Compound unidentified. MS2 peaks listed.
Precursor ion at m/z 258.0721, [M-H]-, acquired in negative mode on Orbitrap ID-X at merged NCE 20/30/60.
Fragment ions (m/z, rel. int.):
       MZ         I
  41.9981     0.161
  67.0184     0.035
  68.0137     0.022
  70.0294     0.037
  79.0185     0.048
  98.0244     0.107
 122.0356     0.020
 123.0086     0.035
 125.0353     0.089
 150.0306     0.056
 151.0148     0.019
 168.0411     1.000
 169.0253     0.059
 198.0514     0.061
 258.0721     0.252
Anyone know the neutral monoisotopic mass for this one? 259.0804. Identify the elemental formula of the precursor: C9H12N3O6-. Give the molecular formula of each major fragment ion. 168.0411 C6H6N3O3-; 125.0353 C5H5N2O2-; 41.9981 CNO-. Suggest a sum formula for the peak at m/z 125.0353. C5H5N2O2-. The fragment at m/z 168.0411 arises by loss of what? C3H6O3. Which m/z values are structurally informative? 41.9981 = cyanate. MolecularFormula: C9H13N3O6. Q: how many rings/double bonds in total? 5. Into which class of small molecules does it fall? Nucleosides, nucleotides, and analogues > Nucleoside and nucleotide analogues > 3-ribofuranosylpyrazoles. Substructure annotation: amide, phenol, alcohol, pyrazole. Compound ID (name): Pyrazofurin. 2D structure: NC(=O)c1n[nH]c(C2OC(CO)C(O)C2O)c1O. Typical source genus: Streptomyces.
